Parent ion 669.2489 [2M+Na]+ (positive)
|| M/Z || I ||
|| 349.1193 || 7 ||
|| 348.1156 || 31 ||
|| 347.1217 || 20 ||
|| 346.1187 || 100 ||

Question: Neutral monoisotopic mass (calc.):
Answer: 323.1288
Question: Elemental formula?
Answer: C17H22ClNO3
Question: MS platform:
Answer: Bruker timsTOF Pro 2
Question: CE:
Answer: 40 eV
Question: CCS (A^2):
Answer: 245.9
